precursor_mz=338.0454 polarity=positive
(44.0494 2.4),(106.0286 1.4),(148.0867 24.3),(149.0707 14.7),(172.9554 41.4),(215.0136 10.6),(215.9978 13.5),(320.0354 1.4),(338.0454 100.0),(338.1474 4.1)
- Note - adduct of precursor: [M+H]+
- Neutral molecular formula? C15H13Cl2N3O2
- Compound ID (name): N-{2-[(3,4-dichlorobenzoyl)amino]ethyl}isonicotinamide
- Candidate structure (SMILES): O=C(NCCNC(=O)c1ccc(Cl)c(Cl)c1)c1ccncc1
- Instrument: Orbitrap ID-X
- Collision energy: NCE 20%
